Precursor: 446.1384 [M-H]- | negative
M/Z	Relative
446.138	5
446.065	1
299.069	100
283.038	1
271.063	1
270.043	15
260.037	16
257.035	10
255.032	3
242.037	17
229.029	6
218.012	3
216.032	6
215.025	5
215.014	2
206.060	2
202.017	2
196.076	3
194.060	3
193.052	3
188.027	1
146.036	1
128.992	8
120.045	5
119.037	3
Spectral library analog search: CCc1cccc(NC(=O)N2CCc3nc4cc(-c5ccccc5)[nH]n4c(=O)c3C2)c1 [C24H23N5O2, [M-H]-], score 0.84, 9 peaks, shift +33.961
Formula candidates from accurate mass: C24H22ClN5O2 (-1.2 ppm), C17H26F5N3OS2 (+4.3 ppm), C18H26ClF4NO5 (+4.7 ppm); 110 CHNOPSFCl formulas within 5 ppm
Predicted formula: C24H22ClN5O2
Which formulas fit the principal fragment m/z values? 299.069 C15H12ClN4O-, 120.045 C7H6NO-
Index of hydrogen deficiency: 16
Best-matching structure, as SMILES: CCc1ccc(NC(=O)N2CCc3nc4cc(-c5ccccc5Cl)[nH]n4c(=O)c3C2)cc1
Instrument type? Orbitrap ID-X, MSn scans merged into one pseudo-MS2
Collision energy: stepped or merged NCE 20/30/40/45/60
